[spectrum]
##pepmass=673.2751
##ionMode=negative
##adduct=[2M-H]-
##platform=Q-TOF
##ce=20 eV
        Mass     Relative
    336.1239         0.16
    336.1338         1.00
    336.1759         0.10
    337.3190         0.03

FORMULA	C17H18F3N3O
